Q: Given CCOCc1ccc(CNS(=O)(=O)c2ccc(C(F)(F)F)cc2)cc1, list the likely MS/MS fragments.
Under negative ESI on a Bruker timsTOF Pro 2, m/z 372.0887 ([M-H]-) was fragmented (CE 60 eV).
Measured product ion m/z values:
{63.9627, 9}
{64.9707, 13}
{116.0502, 15}
{145.0269, 100}
{158.0226, 16}
{159.0302, 5}
{161.0220, 24}
{208.9875, 8}
